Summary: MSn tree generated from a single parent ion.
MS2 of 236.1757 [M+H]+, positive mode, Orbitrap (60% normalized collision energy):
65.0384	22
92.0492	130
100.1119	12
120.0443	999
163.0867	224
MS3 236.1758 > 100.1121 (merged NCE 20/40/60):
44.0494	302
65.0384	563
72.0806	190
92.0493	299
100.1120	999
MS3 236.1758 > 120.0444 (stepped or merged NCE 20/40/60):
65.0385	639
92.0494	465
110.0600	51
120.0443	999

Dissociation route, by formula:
C13H22N3O+ -(C7H8N2O)-> C6H14N+
C13H22N3O+ -(C6H16N2)-> C7H6NO+
Formula	C13H21N3O
Name	Procainamide
Smiles	CCN(CC)CCNC(=O)c1ccc(N)cc1
